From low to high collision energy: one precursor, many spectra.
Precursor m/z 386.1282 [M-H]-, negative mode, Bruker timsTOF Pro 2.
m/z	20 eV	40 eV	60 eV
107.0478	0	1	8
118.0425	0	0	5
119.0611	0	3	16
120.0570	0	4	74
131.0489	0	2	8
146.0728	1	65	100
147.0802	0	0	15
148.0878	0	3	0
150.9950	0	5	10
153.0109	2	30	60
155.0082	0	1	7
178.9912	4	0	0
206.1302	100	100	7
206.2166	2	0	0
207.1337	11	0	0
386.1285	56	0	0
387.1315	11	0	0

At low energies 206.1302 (C11H16N3O-) dominates the spectrum; 146.0728 (C8H8N3-) does so at high energies.
formula	C20H22ClN3O3
smiles	CC1CN(c2ccc(NC(=O)C3Cc4cc(Cl)ccc4O3)cn2)CC(C)O1
